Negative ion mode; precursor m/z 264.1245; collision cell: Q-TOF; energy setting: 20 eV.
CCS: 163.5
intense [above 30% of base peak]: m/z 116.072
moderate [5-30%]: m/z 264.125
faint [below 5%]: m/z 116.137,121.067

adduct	[M-H]-
neutral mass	265.1314
candidate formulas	C14H19NO4 (+1.4 ppm), C11H20FNO5 (-2.9 ppm), C7H16F5N5 (-3.1 ppm); 12 CHNOPSFCl formulas within 10 ppm
formula	C14H19NO4
fragments	116.072 C5H10NO2-
groups	carboxylic acid, amide, methoxy, benzene ring
smiles	COc1cccc(CC(=O)NC(C(=O)O)C(C)C)c1
